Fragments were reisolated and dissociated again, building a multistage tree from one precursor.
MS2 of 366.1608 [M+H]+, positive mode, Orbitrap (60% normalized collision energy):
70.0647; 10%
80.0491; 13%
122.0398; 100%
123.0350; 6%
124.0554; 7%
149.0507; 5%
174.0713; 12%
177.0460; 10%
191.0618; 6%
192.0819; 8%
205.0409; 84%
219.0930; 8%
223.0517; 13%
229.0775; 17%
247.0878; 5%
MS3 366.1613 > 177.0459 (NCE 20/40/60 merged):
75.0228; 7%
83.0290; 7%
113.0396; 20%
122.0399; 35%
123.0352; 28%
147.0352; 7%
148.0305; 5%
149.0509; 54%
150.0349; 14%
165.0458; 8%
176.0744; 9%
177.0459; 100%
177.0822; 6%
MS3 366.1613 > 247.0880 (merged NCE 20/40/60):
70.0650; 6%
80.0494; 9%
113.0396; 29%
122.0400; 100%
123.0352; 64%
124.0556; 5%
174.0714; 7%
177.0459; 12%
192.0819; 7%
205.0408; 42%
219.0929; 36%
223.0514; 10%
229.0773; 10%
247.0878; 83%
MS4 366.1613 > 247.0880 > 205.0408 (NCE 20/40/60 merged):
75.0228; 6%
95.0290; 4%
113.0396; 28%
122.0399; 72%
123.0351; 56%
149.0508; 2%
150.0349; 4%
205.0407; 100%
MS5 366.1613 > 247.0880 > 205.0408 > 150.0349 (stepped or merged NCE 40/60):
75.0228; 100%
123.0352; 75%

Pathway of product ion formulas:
C21H21FN3O2+ -(C12H15NO)-> C9H6FN2O+
C21H21FN3O2+ -(C8H9N)-> C13H12FN2O2+ -(C3H6)-> C10H6FN2O2+ -(C2HNO)-> C8H5FNO+
Formula	C21H20FN3O2
Smiles	CCCOc1cn(-c2ccc(F)cc2)nc1C(=O)N1CCc2ccccc21
